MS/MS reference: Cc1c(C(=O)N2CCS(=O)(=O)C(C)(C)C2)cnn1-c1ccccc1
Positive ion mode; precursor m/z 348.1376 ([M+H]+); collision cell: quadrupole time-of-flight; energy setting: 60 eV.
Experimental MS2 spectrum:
# INTENSE (30-100%)
185.072 [C11H9N2O+], 118.066, 130.066, 77.039 [C6H5+]
# MODERATE (5-30%)
157.077 [C10H9N2+], 158.084 [C10H10N2+], 116.050, 158.061, 103.055, 156.069, 142.053, 144.046, 184.063 [C11H8N2O+]
# FAINT (0-5%)
171.092, 133.077, 144.082
